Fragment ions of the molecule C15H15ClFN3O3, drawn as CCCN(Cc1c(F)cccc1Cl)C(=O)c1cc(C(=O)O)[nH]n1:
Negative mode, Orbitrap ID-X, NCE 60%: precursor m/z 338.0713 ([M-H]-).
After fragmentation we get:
ProductMz rel_int
40.0188 0.50
65.0140 1.00
153.0450 0.18
175.0061 0.79
188.0139 0.39
189.0217 0.21
216.0086 0.22
219.0687 0.18
